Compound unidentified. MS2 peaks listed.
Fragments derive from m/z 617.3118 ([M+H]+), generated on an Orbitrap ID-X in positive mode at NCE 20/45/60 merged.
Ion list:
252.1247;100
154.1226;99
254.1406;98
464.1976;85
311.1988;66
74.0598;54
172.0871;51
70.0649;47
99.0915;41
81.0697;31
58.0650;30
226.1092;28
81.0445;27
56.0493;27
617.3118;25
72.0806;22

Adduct [M+H]+ -> M = 617.3118 - 1.0073 = 616.3045 Da
Of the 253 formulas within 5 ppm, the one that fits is C33H41ClN8O2 (+0.7 ppm, RDBE 17).
Formulas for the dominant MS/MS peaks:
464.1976 C24H27ClN7O+, loss of C9H15NO
254.1406 C14H16N5+, loss of C19H26ClN3O2
252.1247 C14H14N5+, loss of C19H28ClN3O2
154.1226 C9H16NO+, loss of C24H26ClN7O
99.0915 C5H11N2+, loss of C28H31ClN6O2
81.0697 C6H9+, loss of C27H33ClN8O2
74.0598 C3H8NO+, loss of C30H34ClN7O
70.0649 C4H8N+, loss of C29H34ClN7O2
58.0650 C3H8N+, loss of C30H34ClN7O2
Identified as c1(Nc2ccc(N3CCN(C)CC3)c(C)c2)ncc2c(n1)N(C1CCC(NC(=O)CC)CC1)C(=O)N(c1ccccc1Cl)C2 (molecular formula C33H41ClN8O2).
Compound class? Diazinanes / Piperazines
